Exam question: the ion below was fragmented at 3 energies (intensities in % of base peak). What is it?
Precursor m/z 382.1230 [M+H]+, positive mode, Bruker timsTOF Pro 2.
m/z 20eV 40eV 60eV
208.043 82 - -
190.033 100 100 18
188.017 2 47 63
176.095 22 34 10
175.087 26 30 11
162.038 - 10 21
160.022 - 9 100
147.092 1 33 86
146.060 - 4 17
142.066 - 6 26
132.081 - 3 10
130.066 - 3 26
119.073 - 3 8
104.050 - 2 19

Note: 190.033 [C10H8NOS+] is the top peak at low CE, replaced by 160.022 [C9H6NS+] once the energy is high.
Question: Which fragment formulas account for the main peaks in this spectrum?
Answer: 208.043 C10H10NO2S+, 190.033 C10H8NOS+, 188.017 C10H6NOS+, 176.095 C10H12N2O+, 175.087 C10H11N2O+, 162.038 C9H8NS+, 160.022 C9H6NS+, 147.092 C9H11N2+
Question: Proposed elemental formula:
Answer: C20H19N3O3S
Question: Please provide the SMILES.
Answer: Cc1ccc2cccnc2c1S(=O)(=O)N1CCNC(=O)C1c1ccccc1
